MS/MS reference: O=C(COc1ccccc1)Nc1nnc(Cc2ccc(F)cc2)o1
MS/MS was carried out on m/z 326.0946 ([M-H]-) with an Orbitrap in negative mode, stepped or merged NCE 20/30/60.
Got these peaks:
# > 30 %
326.094, 175.051, 117.045, 93.034
# ≤ 5 %
233.060, 192.057, 190.062, 177.046, 41.998, 41.014
